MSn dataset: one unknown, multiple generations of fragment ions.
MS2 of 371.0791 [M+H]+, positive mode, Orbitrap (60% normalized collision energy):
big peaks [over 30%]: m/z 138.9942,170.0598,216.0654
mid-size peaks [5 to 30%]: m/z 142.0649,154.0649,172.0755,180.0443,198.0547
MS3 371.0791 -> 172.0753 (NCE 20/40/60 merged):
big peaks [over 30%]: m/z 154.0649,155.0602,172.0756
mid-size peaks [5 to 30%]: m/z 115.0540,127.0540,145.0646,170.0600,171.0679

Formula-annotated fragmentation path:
C19H16ClN2O4+ -(C8H6ClNO3)-> C11H10NO+
1. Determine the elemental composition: C19H15ClN2O4
2. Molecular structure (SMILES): O=C(NC(Cc1cc(=O)[nH]c2ccccc12)C(=O)O)c1ccccc1Cl
